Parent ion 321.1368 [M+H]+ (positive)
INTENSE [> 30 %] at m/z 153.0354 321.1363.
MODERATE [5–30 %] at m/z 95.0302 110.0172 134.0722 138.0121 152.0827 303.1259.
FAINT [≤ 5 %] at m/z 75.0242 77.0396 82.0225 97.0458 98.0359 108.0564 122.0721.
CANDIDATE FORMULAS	C12H18F2N4O4 (-0.3 ppm), C15H17FN4O3 (+3.3 ppm), C12H22Cl2N6 (+3.8 ppm), C8H22F2N6OS2 (+9.6 ppm); 49 CHNOPSFCl formulas within 10 ppm
FORMULA	C15H17FN4O3
PRECURSOR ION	C15H18FN4O3+
FRAGMENTS	303.1259 C15H16FN4O2+, 153.0354 C8H6FO2+, 97.0458 C6H6F+, 95.0302 C6H4F+
GROUPS	amide, methoxy, benzene ring, aryl fluoride
SMILES	COc1ccc(F)cc1C(=O)NCC1CCC(c2ncn[nH]2)O1
INSTRUMENT	Bruker timsTOF Pro 2
COLLISION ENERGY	stepped 20/40/60 eV
CCS	174.7
